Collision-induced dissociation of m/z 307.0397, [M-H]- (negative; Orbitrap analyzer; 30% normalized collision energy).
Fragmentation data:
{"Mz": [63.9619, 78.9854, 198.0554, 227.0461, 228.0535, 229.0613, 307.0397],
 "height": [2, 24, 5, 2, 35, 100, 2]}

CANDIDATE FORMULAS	C13H12N2O5S (+0.9 ppm), C8H15F2O8P (-0.9 ppm), C7H10F5N4O2P (+2.7 ppm), C9H16F3O4PS (+3.5 ppm), C8H13ClN6O3S (+3.7 ppm); 44 CHNOPSFCl formulas within 5 ppm
FORMULA	C13H12N2O5S
FRAGMENTS	229.0613 C12H9N2O3-; 228.0535 C12H8N2O3-; 198.0554 C12H8NO2-; 78.9854 CH3O2S-
CLASS	Diphenylethers
NAME	nimesulide
SMILES	CS(=O)(=O)Nc1ccc([N+](=O)[O-])cc1Oc1ccccc1
